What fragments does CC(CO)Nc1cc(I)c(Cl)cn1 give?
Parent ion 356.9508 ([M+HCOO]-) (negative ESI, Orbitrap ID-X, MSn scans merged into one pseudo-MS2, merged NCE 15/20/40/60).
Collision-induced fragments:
S, >30%: m/z 126.9044 [I-] 44.9976 310.9440 [C8H9ClIN2O-]
